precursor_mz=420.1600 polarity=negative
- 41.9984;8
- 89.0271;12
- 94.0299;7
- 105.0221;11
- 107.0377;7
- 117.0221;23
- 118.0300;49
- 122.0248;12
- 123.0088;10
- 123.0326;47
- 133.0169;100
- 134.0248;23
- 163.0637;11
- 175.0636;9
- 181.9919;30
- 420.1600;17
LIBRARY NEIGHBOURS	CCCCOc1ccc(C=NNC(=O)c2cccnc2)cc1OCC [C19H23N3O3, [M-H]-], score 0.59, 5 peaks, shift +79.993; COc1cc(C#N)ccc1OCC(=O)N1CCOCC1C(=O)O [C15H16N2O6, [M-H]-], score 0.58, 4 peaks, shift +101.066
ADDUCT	[M-H]-
FORMULA	C20H27N3O5S
SMILES	CCC1Oc2ccc(S(=O)(=O)N3CCC(C(=O)N4CCCC4)CC3)cc2NC1=O
NAME	2-ETHYL-6-{[4-(PYRROLIDINE-1-CARBONYL)PIPERIDIN-1-YL]SULFONYL}-3,4-DIHYDRO-2H-1,4-BENZOXAZIN-3-ONE
INSTRUMENT	Orbitrap ID-X, MSn scans merged into one pseudo-MS2
COLLISION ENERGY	NCE 20/40/60 merged
